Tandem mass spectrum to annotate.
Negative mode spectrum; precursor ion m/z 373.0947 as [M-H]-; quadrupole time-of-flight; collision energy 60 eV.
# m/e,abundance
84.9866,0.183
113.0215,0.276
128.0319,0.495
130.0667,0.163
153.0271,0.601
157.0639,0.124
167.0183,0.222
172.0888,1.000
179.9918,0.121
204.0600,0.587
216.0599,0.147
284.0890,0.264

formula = C18H16F2N4OS
smiles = CCc1ccc(-c2nnc(SCC(=O)Nc3ccc(F)c(F)c3)[nH]2)cc1
name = N-(3,4-difluorophenyl)-2-{[5-(4-ethylphenyl)-4H-1,2,4-triazol-3-yl]sulfanyl}acetamide
